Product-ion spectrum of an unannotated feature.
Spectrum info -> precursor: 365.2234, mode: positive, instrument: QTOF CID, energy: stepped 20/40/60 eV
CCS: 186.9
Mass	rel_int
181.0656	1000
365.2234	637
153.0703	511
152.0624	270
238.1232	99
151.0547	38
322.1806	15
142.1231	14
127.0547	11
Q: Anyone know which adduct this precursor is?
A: [M+H]+
Q: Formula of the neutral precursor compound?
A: C23H28N2O2
Q: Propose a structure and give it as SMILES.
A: C(=O)(c1ccccc1-c1ccccc1)N1CCCN(CC2CCCO2)CC1
